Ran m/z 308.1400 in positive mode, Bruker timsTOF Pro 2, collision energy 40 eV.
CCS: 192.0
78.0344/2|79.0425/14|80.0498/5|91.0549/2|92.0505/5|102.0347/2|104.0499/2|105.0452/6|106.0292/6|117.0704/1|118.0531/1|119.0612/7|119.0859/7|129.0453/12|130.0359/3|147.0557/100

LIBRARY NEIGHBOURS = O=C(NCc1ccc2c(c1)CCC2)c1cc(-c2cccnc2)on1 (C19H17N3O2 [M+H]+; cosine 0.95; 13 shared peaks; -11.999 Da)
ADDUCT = [M+H]+
FORMULA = C18H17N3O2
GROUPS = amide, benzene ring, pyridine
SMILES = CCc1ccc(CNC(=O)c2cc(-c3cccnc3)on2)cc1
